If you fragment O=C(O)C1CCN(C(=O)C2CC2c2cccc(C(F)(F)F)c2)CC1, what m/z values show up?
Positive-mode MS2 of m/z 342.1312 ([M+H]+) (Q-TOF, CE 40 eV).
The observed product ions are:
[84.0813,13]
[110.0604,2]
[112.0764,30]
[116.0630,4]
[127.0552,12]
[130.0870,36]
[144.0579,56]
[145.0457,3]
[159.0422,5]
[164.0442,3]
[165.0522,39]
[185.0581,33]
[193.0469,100]
[195.0429,53]
[213.0529,60]
[223.0490,22]
Collision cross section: 178.8
